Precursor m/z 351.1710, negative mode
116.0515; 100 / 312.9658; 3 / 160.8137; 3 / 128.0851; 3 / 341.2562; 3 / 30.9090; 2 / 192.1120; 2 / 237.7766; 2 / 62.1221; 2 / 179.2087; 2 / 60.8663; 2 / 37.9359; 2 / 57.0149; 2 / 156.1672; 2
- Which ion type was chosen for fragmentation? [M-H]-
- Anyone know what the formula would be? C21H24N2O3
- Putative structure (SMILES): c12ccccc1C(CC(=O)N(Cc1ccccc1)CC(C)(C)O)C(=O)N2
- Instrument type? Bruker timsTOF Pro 2
- Collision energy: 60 eV
- Collision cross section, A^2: 191.3
